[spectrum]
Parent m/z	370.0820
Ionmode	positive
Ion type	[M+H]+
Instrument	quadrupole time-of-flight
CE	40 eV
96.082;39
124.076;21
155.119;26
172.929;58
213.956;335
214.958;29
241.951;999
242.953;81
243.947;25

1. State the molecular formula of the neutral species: C16H20ClN3OS2
2. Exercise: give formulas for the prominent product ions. 241.951 C9H5ClNOS2+, 213.956 C8H5ClNS2+, 96.082 C6H10N+
3. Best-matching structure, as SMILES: CNCC1CCCN(C(=O)c2sc(-c3ccc(Cl)s3)nc2C)C1
